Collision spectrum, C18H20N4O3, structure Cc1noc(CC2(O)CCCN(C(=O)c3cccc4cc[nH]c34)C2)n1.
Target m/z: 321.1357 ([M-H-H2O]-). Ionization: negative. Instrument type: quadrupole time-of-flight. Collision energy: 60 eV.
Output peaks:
>30%: 141.046 [C9H5N2-] 116.050 [C8H6N-] 115.042 [C8H5N-] 114.035 [C8H4N-]
5-30%: 120.045 [C7H6NO-] 108.045 [C6H6NO-]
<5%: 196.077 [C13H10NO-] 144.044 [C9H6NO-] 94.029 [C5H4NO-]
CCS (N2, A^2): 183.2
